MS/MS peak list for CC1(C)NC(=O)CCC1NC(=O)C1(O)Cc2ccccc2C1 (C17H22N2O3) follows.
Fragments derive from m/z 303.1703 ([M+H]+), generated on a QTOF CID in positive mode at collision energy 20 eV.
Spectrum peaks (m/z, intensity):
strong (30-100%): 126.0921 [C7H12NO+] 303.1711 [C17H23N2O3+]
medium (5-30%): 143.1185 [C7H15N2O+] 169.0974 [C8H13N2O2+] 285.1602 [C17H21N2O2+]
weak (0-5%): 84.0812 [C5H10N+] 117.0706 [C9H9+] 133.0663 [C9H9O+] 143.0494 [C10H7O+] 153.1031 [C8H13N2O+] 178.0866 [C10H12NO2+] 286.1446 [C17H20NO3+]
